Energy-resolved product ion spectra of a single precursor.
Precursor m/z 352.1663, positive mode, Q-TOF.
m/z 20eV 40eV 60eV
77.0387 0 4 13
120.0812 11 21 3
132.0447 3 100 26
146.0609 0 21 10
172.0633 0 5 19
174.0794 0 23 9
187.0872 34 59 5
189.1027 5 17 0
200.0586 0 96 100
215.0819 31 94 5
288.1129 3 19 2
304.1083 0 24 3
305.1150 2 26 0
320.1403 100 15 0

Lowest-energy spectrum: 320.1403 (C19H18N3O2+) on top. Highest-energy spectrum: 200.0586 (C11H8N2O2+) on top.
Q: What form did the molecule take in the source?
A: [M+H]+
Q: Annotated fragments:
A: 320.1403 C19H18N3O2+; 304.1083 C18H14N3O2+; 288.1129 C18H14N3O+; 215.0819 C12H11N2O2+; 200.0586 C11H8N2O2+; 189.1027 C11H13N2O+; 187.0872 C11H11N2O+; 174.0794 C10H10N2O+
Q: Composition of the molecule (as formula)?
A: C20H21N3O3
Q: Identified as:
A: N-[3-(methoxymethyl)phenyl]-3-(2-methoxyphenyl)-1-methyl-1H-pyrazole-4-carboxamide
Q: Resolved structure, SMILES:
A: c1ccc(OC)c(-c2nn(C)cc2C(=O)Nc2cccc(COC)c2)c1
